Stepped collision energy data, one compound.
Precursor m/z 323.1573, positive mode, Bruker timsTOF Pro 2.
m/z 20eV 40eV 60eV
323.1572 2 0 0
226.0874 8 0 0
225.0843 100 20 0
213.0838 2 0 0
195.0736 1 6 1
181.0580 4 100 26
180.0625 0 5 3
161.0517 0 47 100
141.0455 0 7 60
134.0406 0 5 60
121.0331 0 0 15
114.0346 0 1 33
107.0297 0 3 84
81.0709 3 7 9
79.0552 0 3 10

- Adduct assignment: [M+H]+
- Empirical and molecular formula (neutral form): C17H20F2N2O2
- Structure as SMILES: N#Cc1c(C(F)F)cccc1N1CCOC2(CCOCC2)CC1
- Annotated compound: 2-(difluoromethyl)-6-{3,7-dioxa-10-azaspiro[5.6]dodecan-10-yl}benzonitrile
